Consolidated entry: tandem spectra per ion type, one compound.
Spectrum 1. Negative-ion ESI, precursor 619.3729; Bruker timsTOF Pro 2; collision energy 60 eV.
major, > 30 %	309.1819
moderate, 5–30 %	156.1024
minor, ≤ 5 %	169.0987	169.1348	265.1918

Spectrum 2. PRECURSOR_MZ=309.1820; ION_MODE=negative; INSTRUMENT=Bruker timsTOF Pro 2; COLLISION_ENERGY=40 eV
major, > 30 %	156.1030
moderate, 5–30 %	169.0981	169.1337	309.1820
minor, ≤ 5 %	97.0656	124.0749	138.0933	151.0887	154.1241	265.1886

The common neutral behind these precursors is 310.1901 from 619.3729 as [2M-H]-, 310.1893 from 309.1820 as [M-H]-.
1. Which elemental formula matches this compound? C16H26N2O4
2. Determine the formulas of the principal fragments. from the [2M-H]- precursor, 309.1819 C16H25N2O4-, 265.1918 C15H25N2O2-, 156.1024 C8H14NO2-
3. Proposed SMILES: O=C(O)CCC1CCN(C(=O)CN2CCCCCC2=O)CC1
